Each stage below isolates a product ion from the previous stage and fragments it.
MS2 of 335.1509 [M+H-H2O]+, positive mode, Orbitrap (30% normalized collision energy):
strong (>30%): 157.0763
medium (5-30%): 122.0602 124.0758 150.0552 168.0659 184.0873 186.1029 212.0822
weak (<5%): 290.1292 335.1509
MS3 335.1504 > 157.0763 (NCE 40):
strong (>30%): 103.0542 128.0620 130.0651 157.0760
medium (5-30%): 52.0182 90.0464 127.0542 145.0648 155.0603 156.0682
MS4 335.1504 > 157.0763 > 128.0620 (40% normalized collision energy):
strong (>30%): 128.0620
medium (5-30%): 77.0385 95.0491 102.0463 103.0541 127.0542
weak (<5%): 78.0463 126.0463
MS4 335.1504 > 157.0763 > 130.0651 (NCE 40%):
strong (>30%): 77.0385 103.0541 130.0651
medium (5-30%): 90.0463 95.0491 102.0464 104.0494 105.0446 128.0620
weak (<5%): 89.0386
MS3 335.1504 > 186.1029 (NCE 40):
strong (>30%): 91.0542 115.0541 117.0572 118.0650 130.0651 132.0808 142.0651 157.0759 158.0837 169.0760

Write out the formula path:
C19H19N4O2+ -(C9H10N2O2)-> C10H9N2+ -(HN2)-> C10H8+
C19H19N4O2+ -(C9H10N2O2)-> C10H9N2+ -(CHN)-> C9H8N+
C19H19N4O2+ -(C8H7NO2)-> C11H12N3+
Question: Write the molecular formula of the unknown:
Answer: C19H20N4O3
Question: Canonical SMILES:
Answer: O=C(NCC(O)c1ccc(-n2cccn2)cc1)c1noc2c1CCCC2
